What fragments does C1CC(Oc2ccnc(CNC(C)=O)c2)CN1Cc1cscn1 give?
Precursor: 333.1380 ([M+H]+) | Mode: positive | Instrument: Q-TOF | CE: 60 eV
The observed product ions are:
68.050[0.03] 70.065[0.04] 70.995[0.34] 98.006[1.00] 100.002[0.04]
108.045[0.12] 125.071[0.05] 167.066[0.05]
